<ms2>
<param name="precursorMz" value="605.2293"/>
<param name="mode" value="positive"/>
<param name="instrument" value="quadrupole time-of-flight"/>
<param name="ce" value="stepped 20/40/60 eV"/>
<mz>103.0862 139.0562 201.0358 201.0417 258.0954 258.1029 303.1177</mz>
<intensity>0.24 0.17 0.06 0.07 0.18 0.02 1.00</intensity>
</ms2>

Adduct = [2M+H]+
Formula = C13H19FN2O3S
Name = 2-{[1-(3-fluoro-4-methanesulfonylphenyl)ethyl]amino}butanamide
Smiles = CCC(NC(C)c1ccc(S(C)(=O)=O)c(F)c1)C(N)=O
